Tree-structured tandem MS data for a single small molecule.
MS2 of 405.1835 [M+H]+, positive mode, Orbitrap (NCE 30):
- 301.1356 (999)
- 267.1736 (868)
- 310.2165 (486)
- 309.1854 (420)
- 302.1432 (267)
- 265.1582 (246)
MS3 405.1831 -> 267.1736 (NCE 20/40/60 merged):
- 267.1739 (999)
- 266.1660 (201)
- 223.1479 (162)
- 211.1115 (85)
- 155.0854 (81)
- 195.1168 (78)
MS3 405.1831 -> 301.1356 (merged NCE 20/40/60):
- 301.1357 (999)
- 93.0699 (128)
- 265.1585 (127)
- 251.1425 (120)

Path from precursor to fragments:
C23H30ClO4+ -(C4H7ClO3)-> C19H23O+
C23H30ClO4+ -(C4H8O3)-> C19H22ClO+
- Formula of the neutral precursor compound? C23H29ClO4
- What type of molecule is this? Lipids and lipid-like molecules > Steroids and steroid derivatives > Pregnane steroids
- What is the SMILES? CC(=O)OC1(C(C)=O)CCC2C3C=C(Cl)C4=CC(=O)CCC4(C)C3CCC21C
- Chemical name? chlormadinone acetate
